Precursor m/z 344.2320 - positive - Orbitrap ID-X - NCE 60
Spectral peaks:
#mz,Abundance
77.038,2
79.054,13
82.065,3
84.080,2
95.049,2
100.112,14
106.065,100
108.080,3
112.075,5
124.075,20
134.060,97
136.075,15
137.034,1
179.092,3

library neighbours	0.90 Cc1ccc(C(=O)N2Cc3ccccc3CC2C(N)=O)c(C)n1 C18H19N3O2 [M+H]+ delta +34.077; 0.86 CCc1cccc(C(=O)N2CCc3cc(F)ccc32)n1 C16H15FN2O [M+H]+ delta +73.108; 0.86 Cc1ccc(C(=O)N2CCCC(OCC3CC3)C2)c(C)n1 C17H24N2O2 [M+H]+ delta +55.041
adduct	[M+H]+
formula	C20H29N3O2
diagnostic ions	84.080 = tetrahydropyridinium (piperidine type)
smiles	Cc1ccc(C(=O)N2CCC(C(=O)N3CCC(C)CC3)CC2)c(C)n1
